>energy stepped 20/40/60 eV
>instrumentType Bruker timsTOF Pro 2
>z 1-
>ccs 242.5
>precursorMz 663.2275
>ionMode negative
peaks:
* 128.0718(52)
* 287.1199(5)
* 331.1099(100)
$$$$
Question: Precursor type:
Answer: [2M-H]-
Question: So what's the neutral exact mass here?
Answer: 332.1172
Question: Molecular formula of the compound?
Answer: C17H17FN2O4
Question: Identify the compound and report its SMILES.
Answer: O=C(O)C1CCCN(C(=O)Cc2coc(-c3ccc(F)cc3)n2)C1
